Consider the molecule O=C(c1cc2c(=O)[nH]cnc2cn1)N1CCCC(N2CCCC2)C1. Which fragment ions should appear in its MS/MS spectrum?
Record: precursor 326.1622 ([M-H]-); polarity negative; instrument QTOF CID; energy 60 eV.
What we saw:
89.0133:3 / 90.0211:9 / 117.0324:5 / 118.0162:6 / 132.0322:2 / 144.0206:5 <C7H2N3O-> / 145.0278:100 / 146.0352:41 <C7H4N3O-> / 159.0439:27 / 172.0518:7 / 173.0471:2 <C8H5N4O-> / 187.0624:3 <C9H7N4O-> / 199.0271:5 <C9H3N4O2-> / 201.0421:28 <C9H5N4O2-> / 213.0425:2 <C10H5N4O2-> / 215.0575:75 <C10H7N4O2-> / 227.0575:18 <C11H7N4O2-> / 255.0885:54 <C13H11N4O2-> / 298.1299:3 <C15H16N5O2->
Collision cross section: 183.1
